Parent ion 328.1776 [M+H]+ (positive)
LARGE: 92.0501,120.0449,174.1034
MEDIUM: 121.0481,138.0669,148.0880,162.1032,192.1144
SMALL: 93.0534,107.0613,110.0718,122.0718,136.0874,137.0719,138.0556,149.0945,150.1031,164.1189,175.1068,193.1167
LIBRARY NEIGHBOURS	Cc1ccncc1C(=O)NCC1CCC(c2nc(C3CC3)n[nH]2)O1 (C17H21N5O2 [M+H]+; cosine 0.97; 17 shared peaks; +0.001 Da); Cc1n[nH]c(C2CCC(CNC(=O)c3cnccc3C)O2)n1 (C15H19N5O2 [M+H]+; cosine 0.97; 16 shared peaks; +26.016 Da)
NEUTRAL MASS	327.1695
FORMULA	C17H21N5O2
FRAGMENTS	174.1034 C10H12N3+; 120.0449 C7H6NO+; 92.0501 C6H6N+
GROUPS	amide; pyridine
SMILES	Cc1ncccc1C(=O)NCC1CCC(c2nc(C3CC3)n[nH]2)O1
NAME	N-{[(2R,5S)-5-(3-cyclopropyl-1H-1,2,4-triazol-5-yl)oxolan-2-yl]methyl}-2-methylpyridine-3-carboxamide
INSTRUMENT	Bruker timsTOF Pro 2
COLLISION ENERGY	40 eV
CCS	178.5
